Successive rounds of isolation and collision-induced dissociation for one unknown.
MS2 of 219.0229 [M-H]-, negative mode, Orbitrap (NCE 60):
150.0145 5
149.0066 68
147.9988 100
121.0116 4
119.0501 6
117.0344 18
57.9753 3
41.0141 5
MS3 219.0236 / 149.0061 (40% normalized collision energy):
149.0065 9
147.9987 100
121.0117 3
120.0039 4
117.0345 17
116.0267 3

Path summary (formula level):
C10H7N2O2S-, minus C2H2N2O gives C8H5OS-
Question: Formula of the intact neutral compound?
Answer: C10H8N2O2S
Question: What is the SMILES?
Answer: NC1=NC(=O)C(=Cc2ccc(O)cc2)S1
